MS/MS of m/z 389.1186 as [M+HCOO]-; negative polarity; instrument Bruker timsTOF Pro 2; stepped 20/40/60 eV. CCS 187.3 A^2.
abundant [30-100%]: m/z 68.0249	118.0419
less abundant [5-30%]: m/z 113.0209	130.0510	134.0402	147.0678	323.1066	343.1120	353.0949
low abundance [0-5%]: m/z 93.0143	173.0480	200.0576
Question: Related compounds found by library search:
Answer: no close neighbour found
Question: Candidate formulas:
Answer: C8H16ClF3N10 (+1.1 ppm), C16H14F2N6O (+2.0 ppm), C17H25ClO3S (-2.6 ppm), C13H25ClO8 (-9.9 ppm); 82 CHNOPSFCl formulas within 10 ppm
Question: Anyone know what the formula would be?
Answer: C16H14F2N6O
Question: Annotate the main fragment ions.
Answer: 343.1120 C16H13F2N6O-, 147.0678 C7H7N4-, 68.0249 C2H2N3-
Question: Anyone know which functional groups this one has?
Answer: urea; benzene ring; pyridine; aryl fluoride
Question: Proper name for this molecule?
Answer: 3-[(2,5-difluorophenyl)methyl]-1-{[2-(1H-1,2,4-triazol-1-yl)pyridin-3-yl]methyl}urea
Question: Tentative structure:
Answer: O=C(NCc1cc(F)ccc1F)NCc1cccnc1-n1cncn1
